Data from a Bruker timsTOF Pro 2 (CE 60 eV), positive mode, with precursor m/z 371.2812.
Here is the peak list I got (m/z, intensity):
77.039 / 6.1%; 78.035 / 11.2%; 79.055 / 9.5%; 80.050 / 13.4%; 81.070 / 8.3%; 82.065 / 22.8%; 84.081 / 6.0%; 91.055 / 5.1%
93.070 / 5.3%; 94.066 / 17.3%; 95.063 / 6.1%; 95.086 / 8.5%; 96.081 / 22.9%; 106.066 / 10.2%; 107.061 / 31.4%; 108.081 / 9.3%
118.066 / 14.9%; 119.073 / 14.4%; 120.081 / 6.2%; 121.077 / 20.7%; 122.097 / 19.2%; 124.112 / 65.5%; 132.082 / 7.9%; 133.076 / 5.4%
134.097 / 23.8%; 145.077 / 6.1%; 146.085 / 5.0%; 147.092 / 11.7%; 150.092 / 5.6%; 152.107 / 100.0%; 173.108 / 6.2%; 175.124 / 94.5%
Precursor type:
[M+H]+
Ion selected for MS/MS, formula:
C22H35N4O+
Fragment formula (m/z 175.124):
C11H15N2+
Neutral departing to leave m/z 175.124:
C11H20N2O
Which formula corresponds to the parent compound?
C22H34N4O
Substructure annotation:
amide, tertiary amine, aniline nitrogen, pyridine, piperidine
Any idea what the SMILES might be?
C1CC1N1CCC(C(=O)N(CC)CC2CCN(c3ccccn3)CC2)CC1
